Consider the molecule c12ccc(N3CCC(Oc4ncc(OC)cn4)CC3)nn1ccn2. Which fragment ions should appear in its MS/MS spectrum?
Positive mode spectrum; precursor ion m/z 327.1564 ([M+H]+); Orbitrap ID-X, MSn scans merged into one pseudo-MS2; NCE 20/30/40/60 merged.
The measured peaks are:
**strong (>30%)** 327.1561,201.1134,147.0664,93.0446
**medium (5-30%)** 173.0822,120.0555,119.0477,66.0337
